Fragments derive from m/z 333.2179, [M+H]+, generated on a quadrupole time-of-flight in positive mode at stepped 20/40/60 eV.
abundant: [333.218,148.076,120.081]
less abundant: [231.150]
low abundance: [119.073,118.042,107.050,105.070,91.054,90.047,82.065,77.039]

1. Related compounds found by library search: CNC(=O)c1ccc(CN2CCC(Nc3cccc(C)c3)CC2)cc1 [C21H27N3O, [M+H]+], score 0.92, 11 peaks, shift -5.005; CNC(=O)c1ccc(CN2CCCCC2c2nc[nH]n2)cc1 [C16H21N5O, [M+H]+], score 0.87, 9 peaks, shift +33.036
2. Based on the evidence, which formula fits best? C19H28N2O3
3. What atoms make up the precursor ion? C19H29N2O3+
4. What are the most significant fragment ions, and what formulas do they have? 231.150 C14H19N2O+; 148.076 C9H10NO+; 120.081 C8H10N+; 107.050 C7H7O+; 82.065 C5H8N+
5. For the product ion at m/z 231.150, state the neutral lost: C5H10O2
6. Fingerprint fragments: 91.054 = benzyl/tropylium; 77.039 = phenyl
7. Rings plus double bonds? 7
8. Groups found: amide; tertiary amine; benzene ring; piperidine
9. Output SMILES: CNC(=O)c1ccc(CN2CCC(OCC3CCCO3)CC2)cc1
10. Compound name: N-methyl-4-({4-[(oxolan-2-yl)methoxy]piperidin-1-yl}methyl)benzamide
